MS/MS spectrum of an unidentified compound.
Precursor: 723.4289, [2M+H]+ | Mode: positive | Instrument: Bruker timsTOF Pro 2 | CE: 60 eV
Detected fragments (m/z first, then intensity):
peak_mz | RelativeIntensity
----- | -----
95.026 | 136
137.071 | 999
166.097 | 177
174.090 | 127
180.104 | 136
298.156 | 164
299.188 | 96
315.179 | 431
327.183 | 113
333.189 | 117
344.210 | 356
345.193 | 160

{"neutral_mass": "361.2114", "precursor_ion": "C36H55N10O6+", "formula": "C18H27N5O3", "groups": "amide; secondary amine; piperidine; pyrazole", "smiles": "CC(C)n1cc(C(=O)NCC23CC(C(N)=O)(C2)C2(CCNCC2)O3)cn1"}
